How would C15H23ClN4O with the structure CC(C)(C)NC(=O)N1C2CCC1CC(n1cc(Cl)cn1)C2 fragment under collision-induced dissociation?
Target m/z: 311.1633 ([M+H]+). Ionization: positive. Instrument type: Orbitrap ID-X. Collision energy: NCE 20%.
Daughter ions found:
tall: 212.0946 [C10H15ClN3+], 238.0739 [C11H13ClN3O+], 255.1004 [C11H16ClN4O+] | medium: 110.0960 [C7H12N+], 311.1618 [C15H24ClN4O+]
